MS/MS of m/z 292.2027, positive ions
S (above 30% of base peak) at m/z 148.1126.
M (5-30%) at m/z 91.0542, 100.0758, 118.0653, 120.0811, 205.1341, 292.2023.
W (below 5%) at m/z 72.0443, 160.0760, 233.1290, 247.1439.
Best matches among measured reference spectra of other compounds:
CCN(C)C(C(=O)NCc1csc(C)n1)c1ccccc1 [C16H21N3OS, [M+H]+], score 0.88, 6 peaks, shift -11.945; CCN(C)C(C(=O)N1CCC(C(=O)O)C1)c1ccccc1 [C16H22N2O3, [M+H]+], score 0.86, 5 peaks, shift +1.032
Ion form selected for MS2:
[M+H]+
Neutral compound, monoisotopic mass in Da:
291.1947
Which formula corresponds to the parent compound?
C16H25N3O2
Indicative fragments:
91.0542 = benzyl/tropylium
Propose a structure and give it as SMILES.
CCN(C)C(C(=O)NCCC(=O)N(C)C)c1ccccc1
Which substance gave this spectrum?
3-{2-[ethyl(methyl)amino]-2-phenylacetamido}-N,N-dimethylpropanamide
Which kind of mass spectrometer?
Bruker timsTOF Pro 2
Which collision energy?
stepped 20/40/60 eV
CCS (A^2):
170.7
